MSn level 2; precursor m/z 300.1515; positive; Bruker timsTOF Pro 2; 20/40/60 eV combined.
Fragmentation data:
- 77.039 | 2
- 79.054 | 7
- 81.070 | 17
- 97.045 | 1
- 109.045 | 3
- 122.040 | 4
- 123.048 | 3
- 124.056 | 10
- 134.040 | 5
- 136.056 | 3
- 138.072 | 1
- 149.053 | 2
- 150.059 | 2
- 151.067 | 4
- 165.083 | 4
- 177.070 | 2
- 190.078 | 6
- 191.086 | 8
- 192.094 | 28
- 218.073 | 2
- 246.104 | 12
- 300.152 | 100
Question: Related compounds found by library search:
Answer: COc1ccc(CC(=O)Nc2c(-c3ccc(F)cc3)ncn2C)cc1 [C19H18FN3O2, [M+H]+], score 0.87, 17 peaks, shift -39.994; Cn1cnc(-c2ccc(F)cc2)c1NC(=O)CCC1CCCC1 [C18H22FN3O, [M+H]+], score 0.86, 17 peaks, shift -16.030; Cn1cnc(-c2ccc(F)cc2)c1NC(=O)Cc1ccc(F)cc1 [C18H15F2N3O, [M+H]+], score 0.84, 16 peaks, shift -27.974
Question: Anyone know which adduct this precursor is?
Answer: [M+H]+
Question: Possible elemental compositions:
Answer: C19H22ClN (+0.5 ppm), C17H18FN3O (+2.8 ppm), C10H26N3O3PS (+3.3 ppm), C7H19F2N9S (-3.3 ppm), C12H27ClNO3P (+8.4 ppm); 24 CHNOPSFCl formulas within 10 ppm
Question: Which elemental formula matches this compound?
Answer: C17H18FN3O
Question: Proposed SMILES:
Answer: Cn1cnc(-c2ccc(F)cc2)c1NC(=O)C1CC=CCC1
